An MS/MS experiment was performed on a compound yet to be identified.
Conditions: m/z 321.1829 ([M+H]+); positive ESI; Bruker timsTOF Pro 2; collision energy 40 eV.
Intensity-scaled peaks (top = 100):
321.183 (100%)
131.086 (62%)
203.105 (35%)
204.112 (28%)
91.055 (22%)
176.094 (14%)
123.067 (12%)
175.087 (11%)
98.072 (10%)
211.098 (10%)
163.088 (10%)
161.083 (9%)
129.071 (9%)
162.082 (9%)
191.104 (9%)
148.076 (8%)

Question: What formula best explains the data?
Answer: C18H20N6
Question: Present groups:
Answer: aniline nitrogen; benzene ring; pyrrolidine; pyrazole; pyrimidine
Question: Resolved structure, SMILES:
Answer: Cc1cc(N)n(-c2cc(N3CCCC3c3ccccc3)ncn2)n1
